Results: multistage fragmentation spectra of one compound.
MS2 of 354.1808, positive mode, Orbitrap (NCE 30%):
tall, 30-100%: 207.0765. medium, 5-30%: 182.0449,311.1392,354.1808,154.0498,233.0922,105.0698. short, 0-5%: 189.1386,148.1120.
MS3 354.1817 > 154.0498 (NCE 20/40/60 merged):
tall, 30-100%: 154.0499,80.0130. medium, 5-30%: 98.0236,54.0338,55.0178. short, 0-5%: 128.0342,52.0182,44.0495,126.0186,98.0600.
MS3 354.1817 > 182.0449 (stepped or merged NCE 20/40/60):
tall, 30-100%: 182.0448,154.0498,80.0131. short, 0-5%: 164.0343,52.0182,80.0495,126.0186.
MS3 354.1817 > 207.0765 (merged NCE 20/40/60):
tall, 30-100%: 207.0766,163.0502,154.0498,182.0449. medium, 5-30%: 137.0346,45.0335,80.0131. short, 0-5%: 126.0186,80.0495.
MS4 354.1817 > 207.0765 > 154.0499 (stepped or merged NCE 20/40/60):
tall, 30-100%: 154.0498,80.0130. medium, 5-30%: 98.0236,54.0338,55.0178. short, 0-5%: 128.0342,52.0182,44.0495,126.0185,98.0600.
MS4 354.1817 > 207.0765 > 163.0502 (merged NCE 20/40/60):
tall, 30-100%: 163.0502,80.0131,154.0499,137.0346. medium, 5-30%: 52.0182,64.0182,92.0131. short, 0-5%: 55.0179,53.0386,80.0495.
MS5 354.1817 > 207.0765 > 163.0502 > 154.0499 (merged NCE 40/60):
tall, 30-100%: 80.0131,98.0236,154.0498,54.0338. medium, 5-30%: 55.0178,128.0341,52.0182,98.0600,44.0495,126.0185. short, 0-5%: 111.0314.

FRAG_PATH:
C20H24N3O3+ -(C10H13N)-> C10H11N2O3+ -(C3H3N)-> C7H8NO3+
C20H24N3O3+ -(C10H13N)-> C10H11N2O3+ -(C2H4O)-> C8H7N2O2+
adduct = [M+H]+
formula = C20H23N3O3
smiles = O=C(c1ccc2c(n1)OCCO2)N1CCN(CCc2ccccc2)CC1
